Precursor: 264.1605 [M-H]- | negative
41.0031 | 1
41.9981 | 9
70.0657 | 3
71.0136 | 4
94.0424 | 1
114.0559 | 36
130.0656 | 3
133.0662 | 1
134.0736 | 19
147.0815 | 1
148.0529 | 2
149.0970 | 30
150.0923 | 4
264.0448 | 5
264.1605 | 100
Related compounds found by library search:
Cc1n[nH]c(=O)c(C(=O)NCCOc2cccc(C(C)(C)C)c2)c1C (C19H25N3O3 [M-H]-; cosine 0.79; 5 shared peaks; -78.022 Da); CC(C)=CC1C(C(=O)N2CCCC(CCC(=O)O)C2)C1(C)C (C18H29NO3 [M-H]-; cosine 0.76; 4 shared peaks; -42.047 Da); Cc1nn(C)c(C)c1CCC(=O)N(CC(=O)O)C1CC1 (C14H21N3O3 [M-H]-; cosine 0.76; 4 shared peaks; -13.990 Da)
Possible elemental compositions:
C15H23NO3 (-0.1 ppm), C13H25F2NS (+0.8 ppm), C8H23N7OS (-2.7 ppm), C10H24ClN5O (+3.2 ppm), C9H24N5O2P (+3.8 ppm); 6 CHNOPSFCl formulas within 5 ppm
Which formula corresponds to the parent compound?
C15H23NO3
Note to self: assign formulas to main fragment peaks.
149.0970 C10H13O-; 134.0736 C9H10O-; 114.0559 C5H8NO2-; 71.0136 C3H3O2-; 41.9981 CNO-
Motif-indicating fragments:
41.9981 = cyanate
Resolved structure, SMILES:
OC(=O)C1CC(NC(=O)C2C(C=C(C)C)C2(C)C)C1
Which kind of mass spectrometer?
Orbitrap ID-X, MSn scans merged into one pseudo-MS2
Collision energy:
stepped or merged NCE 20/30/40/45/60
